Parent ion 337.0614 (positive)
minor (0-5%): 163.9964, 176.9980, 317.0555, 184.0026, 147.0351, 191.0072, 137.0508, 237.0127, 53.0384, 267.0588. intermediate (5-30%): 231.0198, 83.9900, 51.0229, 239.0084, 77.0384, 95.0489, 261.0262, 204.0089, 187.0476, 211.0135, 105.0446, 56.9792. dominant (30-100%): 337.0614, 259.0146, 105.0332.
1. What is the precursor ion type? [M+H]+
2. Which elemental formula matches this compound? C16H11F3N2OS
3. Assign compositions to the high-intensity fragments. 259.0146 C10H6F3N2OS+; 231.0198 C9H6F3N2S+; 105.0332 C7H5O+
4. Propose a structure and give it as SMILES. c1(C)cc(C(F)(F)F)nc2sc(C(=O)c3ccccc3)c(N)c12
5. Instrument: Orbitrap ID-X, MSn scans merged into one pseudo-MS2
6. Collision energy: NCE 20/30/40/45/60 merged
